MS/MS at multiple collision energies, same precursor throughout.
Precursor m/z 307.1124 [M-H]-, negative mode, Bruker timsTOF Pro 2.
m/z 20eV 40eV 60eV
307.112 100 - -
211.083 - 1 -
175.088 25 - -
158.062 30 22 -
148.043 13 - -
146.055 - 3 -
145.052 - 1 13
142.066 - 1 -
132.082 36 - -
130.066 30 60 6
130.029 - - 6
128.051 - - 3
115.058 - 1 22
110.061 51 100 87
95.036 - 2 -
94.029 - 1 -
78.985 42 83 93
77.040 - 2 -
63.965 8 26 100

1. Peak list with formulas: 175.088 C10H11N2O-, 158.062 C10H8NO-, 148.043 C5H10NO2S-, 145.052 C9H7NO-, 132.082 C9H10N-, 130.066 C9H8N-, 110.061 C6H8NO-, 78.985 CH3O2S-
2. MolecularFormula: C15H20N2O3S
3. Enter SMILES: S1(=O)(=O)CC(C)C(NC(=O)NC2CC2c2ccccc2)C1
